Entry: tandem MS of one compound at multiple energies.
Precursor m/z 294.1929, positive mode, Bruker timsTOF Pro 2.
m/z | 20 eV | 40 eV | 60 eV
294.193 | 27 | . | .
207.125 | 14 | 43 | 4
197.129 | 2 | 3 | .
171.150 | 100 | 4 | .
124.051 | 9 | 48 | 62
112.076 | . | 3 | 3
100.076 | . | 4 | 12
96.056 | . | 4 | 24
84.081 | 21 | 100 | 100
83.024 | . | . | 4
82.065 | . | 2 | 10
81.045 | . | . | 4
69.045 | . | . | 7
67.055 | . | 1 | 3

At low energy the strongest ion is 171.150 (C9H19N2O+), but at high energy 84.081 (C5H10N+) outgrows it.
Question: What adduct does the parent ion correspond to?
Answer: [M+H]+
Question: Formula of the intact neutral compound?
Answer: C14H23N5O2
Question: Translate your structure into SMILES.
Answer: Cn1nccc1NC(=O)N1CCCC1CN1CCOCC1
